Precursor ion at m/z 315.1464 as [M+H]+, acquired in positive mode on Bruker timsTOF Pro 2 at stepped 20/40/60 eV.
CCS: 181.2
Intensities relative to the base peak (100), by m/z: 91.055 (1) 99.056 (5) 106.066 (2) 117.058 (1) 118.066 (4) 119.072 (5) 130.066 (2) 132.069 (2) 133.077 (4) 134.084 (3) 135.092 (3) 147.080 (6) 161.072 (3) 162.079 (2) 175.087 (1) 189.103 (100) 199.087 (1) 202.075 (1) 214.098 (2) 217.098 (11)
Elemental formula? C16H18N4O3. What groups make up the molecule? amide; lactam; aniline nitrogen; benzene ring. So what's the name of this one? N-(5-methyl-1,2-oxazol-3-yl)-2-[(2-oxo-1,2,3,4-tetrahydroquinolin-7-yl)amino]propanamide. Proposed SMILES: Cc1cc(NC(=O)C(C)Nc2ccc3c(c2)NC(=O)CC3)no1.
